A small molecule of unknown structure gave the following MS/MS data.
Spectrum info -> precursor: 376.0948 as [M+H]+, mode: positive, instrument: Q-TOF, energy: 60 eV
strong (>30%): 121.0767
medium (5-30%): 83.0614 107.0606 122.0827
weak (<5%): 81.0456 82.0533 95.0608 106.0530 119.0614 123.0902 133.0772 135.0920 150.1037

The [M+H]+ assignment implies a neutral mass of 376.0948 - 1.0073 = 375.0875 Da.
Against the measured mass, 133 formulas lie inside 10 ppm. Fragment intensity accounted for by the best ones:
C15H14ClF4N5 +0.4 ppm, 100%
C14H15F2N3O7 -0.8 ppm, 100%
C10H11F6N7O2 -0.8 ppm, 100%
C15H16F3N3O3S +2.9 ppm, 100%
Fragment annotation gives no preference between C15H16F3N3O3S and C15H14ClF4N5; C15H16F3N3O3S is the formula (+2.9 ppm, RDBE 8).
Sub-formulas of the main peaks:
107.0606 C6H7N2+, loss of C9H10F3NO3S
106.0530 C6H6N2+, loss of C9H11F3NO3S
83.0614 C4H7N2+, loss of C11H10F3NO3S
The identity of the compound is O=S(=O)(NCC1CCn2ccnc2C1)c1ccccc1OC(F)(F)F, formula C15H16F3N3O3S.
